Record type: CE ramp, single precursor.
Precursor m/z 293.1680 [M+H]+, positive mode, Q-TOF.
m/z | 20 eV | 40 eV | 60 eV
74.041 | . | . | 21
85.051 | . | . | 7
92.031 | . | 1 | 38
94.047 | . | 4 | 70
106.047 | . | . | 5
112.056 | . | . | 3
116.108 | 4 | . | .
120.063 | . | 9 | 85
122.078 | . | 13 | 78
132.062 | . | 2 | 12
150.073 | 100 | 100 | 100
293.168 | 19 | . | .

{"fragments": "150.073 C6H10F2NO+; 132.062 C6H8F2N+; 122.078 C5H10F2N+; 120.063 C5H8F2N+; 94.047 C3H6F2N+; 92.031 C3H4F2N+; 74.041 C3H5FN+", "formula": "C13H22F2N2O3", "smiles": "N1(CC(F)F)CCOCC1C(=O)NCC1CCCCO1"}
